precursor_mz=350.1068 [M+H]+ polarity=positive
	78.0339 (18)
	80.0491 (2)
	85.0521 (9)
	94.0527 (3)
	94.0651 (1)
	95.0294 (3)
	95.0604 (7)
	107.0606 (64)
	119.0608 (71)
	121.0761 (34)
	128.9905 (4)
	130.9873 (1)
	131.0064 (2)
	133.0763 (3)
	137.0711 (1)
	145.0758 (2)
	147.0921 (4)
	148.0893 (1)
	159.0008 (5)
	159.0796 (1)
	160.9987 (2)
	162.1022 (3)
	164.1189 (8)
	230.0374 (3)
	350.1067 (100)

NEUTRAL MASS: 349.0993
CANDIDATE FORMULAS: C17H17ClFN3O2 (+0.5 ppm), C19H21Cl2NO (-1.4 ppm), C9H14F2N9O2P (+5.5 ppm), C13H12F5N5O (+9.5 ppm); 81 CHNOPSFCl formulas within 10 ppm
FORMULA: C17H17ClFN3O2
FRAGMENTS: 121.0761 C7H9N2+, 119.0608 C7H7N2+, 107.0606 C6H7N2+
SMILES: O=C(COc1ccc(F)cc1Cl)N1CCN(c2ccccn2)CC1
INSTRUMENT: Bruker timsTOF Pro 2
COLLISION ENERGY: stepped 20/40/60 eV
CCS: 170.8
